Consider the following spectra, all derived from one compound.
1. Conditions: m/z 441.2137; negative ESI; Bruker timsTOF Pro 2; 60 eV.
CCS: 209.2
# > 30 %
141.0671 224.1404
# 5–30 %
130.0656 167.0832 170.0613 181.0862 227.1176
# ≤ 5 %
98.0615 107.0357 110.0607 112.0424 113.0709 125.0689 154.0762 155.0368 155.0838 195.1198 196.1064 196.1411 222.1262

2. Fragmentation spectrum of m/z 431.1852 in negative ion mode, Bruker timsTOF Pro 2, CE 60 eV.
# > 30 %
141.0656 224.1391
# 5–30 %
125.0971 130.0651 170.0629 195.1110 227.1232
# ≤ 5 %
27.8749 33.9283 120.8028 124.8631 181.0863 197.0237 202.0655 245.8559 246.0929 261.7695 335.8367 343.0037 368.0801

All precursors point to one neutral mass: 396.2155 from 441.2137 as [M+HCOO]-; 396.2158 from 431.1852 as [M+Cl]-.
1. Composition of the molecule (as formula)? C22H28N4O3
2. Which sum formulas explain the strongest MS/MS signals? from the [M+Cl]- precursor, 224.1391 C11H18N3O2-; 170.0629 C11H8NO-; 141.0656 C6H9N2O2-; 130.0651 C9H8N-
3. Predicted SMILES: c12ccccc1n(CC(=O)N(CCNC(=O)C1CCC(=O)N1C)C1CC1)cc2C
4. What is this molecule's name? N-cyclopropyl-2-(3-methyl-1H-indol-1-yl)-N-(2-{[(2S)-1-methyl-5-oxopyrrolidin-2-yl]formamido}ethyl)acetamide
